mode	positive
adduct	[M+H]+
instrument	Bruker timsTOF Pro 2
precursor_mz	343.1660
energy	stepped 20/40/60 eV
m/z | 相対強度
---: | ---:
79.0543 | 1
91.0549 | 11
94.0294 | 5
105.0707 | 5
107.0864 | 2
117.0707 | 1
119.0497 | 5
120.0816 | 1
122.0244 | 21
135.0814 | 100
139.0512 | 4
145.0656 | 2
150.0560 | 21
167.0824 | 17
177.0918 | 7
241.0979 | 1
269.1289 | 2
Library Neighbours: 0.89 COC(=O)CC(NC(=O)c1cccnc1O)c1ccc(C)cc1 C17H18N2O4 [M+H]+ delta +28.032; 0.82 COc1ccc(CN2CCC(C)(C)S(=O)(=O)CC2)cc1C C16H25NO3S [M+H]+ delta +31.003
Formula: C19H22N2O4
Precursor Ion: C19H23N2O4+
Fragments: 167.0824 C8H11N2O2+, 150.0560 C8H8NO2+, 135.0814 C9H11O+, 122.0244 C6H4NO2+, 91.0549 C7H7+
Diagnostic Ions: 91.0549 = benzyl/tropylium
Groups: ester; amide; methoxy; benzene ring; pyridine
Smiles: CCOc1ncccc1C(=O)NC(CC(=O)OC)c1ccc(C)cc1
